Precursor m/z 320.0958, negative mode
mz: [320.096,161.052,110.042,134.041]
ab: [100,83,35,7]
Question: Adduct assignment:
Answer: [M-H]-
Question: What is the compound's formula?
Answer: C17H12FN5O
Question: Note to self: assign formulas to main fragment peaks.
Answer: 161.052 C9H6FN2-
Question: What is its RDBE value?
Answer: 14
Question: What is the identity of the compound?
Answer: 1-(4-fluorophenyl)-N-{imidazo[1,2-a]pyridin-6-yl}-1H-pyrazole-3-carboxamide
Question: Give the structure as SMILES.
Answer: c1cc2nccn2cc1NC(=O)c1ccn(-c2ccc(F)cc2)n1
Question: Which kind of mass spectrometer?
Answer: Bruker timsTOF Pro 2
Question: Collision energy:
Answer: stepped 20/40/60 eV
Question: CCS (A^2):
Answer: 180.5
